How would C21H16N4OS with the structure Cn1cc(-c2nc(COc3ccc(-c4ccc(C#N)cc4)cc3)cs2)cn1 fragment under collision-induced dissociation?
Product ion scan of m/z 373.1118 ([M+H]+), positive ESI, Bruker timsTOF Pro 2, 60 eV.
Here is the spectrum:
strong (>30%): 108.056
medium (5-30%): 70.996 179.052 178.044 [C8H8N3S+] 162.012 [C7H4N3S+]
weak (<5%): 164.028 [C7H6N3S+]
